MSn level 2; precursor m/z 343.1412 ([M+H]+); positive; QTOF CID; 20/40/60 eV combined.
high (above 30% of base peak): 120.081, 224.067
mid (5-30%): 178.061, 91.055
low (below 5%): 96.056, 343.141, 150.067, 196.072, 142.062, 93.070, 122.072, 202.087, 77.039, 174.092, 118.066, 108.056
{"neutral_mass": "342.1328", "formula": "C17H18N4O4", "fragments": "224.067 C9H10N3O4+; 178.061 C8H8N3O2+; 120.081 C8H10N+; 96.056 C4H6N3+; 91.055 C7H7+", "smiles": "Cc1ccc(N2CC(C(=O)Nc3ccn(CC(=O)O)n3)CC2=O)cc1"}
